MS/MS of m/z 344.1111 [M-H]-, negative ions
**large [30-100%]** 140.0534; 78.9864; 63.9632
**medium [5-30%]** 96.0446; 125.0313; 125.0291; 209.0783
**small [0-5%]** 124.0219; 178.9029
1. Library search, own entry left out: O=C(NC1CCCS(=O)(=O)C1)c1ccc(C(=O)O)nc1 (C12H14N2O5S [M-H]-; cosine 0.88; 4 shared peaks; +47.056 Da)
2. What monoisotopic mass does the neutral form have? 345.1181
3. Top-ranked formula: C14H23N3O3S2
4. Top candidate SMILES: CC(NC(=O)NC1CCS(=O)(=O)C1)c1nc(C(C)(C)C)cs1
5. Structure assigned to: 1-[1-(4-tert-butyl-1,3-thiazol-2-yl)ethyl]-3-(1,1-dioxo-1lambda6-thiolan-3-yl)urea
6. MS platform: Bruker timsTOF Pro 2
7. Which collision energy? 40 eV
8. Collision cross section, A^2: 190.3
